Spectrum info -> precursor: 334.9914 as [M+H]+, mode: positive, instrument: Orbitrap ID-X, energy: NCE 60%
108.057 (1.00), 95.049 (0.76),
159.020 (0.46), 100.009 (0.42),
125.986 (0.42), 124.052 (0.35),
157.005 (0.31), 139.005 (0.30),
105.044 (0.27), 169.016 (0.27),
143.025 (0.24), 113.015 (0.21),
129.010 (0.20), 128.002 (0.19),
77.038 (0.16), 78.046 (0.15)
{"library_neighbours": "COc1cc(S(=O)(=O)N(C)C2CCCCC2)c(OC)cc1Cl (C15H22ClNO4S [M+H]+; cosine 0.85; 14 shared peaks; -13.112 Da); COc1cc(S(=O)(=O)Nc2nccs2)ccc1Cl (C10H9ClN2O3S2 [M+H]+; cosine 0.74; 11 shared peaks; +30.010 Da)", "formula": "C11H11ClN2O4S2", "fragments": "159.020 C7H8ClO2+, 157.005 C7H6ClO2+, 143.025 C7H8ClO+, 113.015 C6H6Cl+, 100.009 C3H4N2S+", "smiles": "c1(OC)cc(Cl)c(OC)cc1S(=O)(=O)Nc1nccs1"}
